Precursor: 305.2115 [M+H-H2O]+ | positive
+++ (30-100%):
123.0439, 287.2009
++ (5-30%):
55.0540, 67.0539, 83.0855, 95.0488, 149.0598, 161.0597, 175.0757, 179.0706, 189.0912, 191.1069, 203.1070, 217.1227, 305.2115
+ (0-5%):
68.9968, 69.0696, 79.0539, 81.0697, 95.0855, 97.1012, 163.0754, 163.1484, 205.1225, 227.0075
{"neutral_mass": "322.2144", "formula": "C19H30O4", "class": "Lipids and lipid-like molecules > Fatty Acyls > Fatty alcohols", "smiles": "CC(O)CCCCCCCCCC(=O)Cc1cc(O)cc(O)c1", "instrument": "Orbitrap ID-X", "collision_energy": "NCE 15/20/60 merged"}
